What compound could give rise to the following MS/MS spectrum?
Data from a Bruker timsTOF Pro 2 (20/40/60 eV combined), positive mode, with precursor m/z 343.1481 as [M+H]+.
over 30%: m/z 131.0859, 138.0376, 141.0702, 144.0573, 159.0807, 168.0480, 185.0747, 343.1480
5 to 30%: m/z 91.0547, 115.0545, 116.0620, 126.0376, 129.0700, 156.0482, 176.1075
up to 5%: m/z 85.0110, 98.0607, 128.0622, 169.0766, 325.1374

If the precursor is [M+H]+, then M = 343.1481 - 1.0073 = 342.1408 Da.
The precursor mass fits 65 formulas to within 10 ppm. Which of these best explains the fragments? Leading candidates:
C16H23FN2O3S -1.5 ppm, 99%
C19H22N2O2S +1.8 ppm, 100%
C11H18N8O5 +2.4 ppm, 85%
C9H20F2N8O2S +3.0 ppm, 94%
C12H19FN8OS +6.3 ppm, 99%
Fragment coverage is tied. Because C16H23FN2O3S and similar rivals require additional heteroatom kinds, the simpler C19H22N2O2S is chosen (+1.8 ppm; RDBE 10).
Interpreting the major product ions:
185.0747 C8H13N2OS+, loss of C11H10O
168.0480 C8H10NOS+, loss of C11H13NO
159.0807 C11H11O+, loss of C8H12N2OS
144.0573 C10H8O+, loss of C9H15N2OS
141.0702 C11H9+, loss of C8H14N2O2S
138.0376 C7H8NS+, loss of C12H15NO2
131.0859 C10H11+, loss of C9H12N2O2S
115.0545 C9H7+, loss of C10H16N2O2S
91.0547 C7H7+, loss of C12H16N2O2S
Which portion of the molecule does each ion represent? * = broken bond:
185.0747 *NCCc1nc2c(s1)COCC2
168.0480 *CCc1nc2c(s1)COCC2
159.0807 *C(=O)C1CC1(C)c1ccccc1
144.0573 *C(=O)C1CC1(*)c1ccccc1
The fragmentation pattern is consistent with CC1(c2ccccc2)CC1C(=O)NCCc1nc2c(s1)COCC2, formula C19H22N2O2S.
